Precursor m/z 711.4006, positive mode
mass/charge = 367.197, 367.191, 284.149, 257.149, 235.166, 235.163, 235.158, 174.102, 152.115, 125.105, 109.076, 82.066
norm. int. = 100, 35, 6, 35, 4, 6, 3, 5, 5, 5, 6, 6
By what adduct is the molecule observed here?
[2M+Na]+
Elemental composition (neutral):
C16H24N8O
Annotated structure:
CC(c1nc(C2CC2)no1)N1CCN(Cc2nnnn2C2CC2)CC1
What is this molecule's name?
1-[1-(3-cyclopropyl-1,2,4-oxadiazol-5-yl)ethyl]-4-[(1-cyclopropyl-1H-1,2,3,4-tetrazol-5-yl)methyl]piperazine
Instrument:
Bruker timsTOF Pro 2
Collision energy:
20/40/60 eV combined
